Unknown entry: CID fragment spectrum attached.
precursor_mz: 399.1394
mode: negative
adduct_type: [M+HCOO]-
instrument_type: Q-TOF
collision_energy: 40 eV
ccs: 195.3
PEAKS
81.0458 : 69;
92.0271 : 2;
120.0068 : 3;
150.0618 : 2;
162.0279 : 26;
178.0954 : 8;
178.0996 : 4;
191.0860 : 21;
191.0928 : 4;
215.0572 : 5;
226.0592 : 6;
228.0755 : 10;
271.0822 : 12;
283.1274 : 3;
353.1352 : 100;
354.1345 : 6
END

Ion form [M+HCOO]-; neutral M computed as 399.1394 - 44.9982 = 354.1412.
Exam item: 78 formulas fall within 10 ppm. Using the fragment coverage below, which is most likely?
C17H23FN2O3S -0.4 ppm, 100%
C15H17F3N6O -1.1 ppm, 100%
C18H16F2N6 +2.1 ppm, 100%
C10H23FN8OS2 -2.3 ppm, 99%
Spectrum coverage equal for C15H17F3N6O and C18H16F2N6. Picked C15H17F3N6O, -1.1 ppm, RDBE 9.
Explaining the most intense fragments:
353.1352 C15H16F3N6O-, loss of formic acid from the adduct (CH2O2)
271.0822 C11H10F3N4O-, loss of C5H8N2O2
228.0755 C10H9F3N3-, loss of C6H9N3O3
226.0592 C10H7F3N3-, loss of C6H11N3O3
191.0928 C9H11N4O-, loss of C7H7F3N2O2
162.0279 C5H3F3N3-, loss of C11H15N3O3
81.0458 C4H5N2-, loss of C12H13F3N4O3
Fragmentation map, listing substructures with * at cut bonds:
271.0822 *C(=O)NC1CCN(c2nccc(C(F)(F)F)n2)CC1
228.0755 *C1CCN(c2nccc(C(F)(F)F)n2)CC1
191.0928 *N1CCC(NC(=O)c2cnn(*)c2)CC1
162.0279 *N(*)c1nccc(C(F)(F)F)n1
Spectrum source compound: Cn1cc(C(=O)NC2CCN(c3nccc(C(F)(F)F)n3)CC2)cn1, C15H17F3N6O.
